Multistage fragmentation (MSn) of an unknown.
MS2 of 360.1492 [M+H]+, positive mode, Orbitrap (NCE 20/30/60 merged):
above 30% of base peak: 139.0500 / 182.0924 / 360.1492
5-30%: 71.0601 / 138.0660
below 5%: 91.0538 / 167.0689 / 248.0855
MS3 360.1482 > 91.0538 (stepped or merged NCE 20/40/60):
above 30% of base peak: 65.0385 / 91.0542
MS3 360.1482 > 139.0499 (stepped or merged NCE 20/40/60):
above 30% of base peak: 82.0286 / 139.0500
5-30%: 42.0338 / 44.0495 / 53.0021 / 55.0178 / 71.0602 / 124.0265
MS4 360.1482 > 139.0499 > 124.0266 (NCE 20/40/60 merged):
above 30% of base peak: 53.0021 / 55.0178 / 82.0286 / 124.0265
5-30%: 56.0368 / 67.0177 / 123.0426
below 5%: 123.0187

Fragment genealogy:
C17H22N5O2S+ -(C11H15N3S)-> C6H7N2O2+ -(CH3)-> C5H4N2O2+
1. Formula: C17H21N5O2S
2. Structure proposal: COc1nn(C)cc1C(=O)NCCn1nc(C)c(-c2cccs2)c1C
